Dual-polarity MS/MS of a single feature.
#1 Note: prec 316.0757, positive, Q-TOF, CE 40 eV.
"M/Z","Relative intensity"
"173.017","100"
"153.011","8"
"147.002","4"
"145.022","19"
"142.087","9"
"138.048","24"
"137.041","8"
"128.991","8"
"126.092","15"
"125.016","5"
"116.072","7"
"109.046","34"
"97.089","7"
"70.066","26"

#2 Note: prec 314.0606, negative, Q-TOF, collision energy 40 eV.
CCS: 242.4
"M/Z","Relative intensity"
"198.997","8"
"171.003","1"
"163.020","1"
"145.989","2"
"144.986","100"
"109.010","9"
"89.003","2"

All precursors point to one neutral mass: 315.0684 from 316.0757 as [M+H]+; 315.0679 from 314.0606 as [M-H]-.
Q: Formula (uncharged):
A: C14H15ClFNO4
Q: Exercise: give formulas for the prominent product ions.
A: from the [M+H]+ precursor, 173.017 C8H7ClFO+, 145.022 C7H7ClF+, 126.092 C7H12NO+, 109.046 C7H6F+, 70.066 C4H8N+
Q: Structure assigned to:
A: (2R)-1-[2-(2-chloro-4-fluorophenoxy)propanoyl]pyrrolidine-2-carboxylic acid
Q: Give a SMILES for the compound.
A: CC(Oc1ccc(F)cc1Cl)C(=O)N1CCCC1C(=O)O
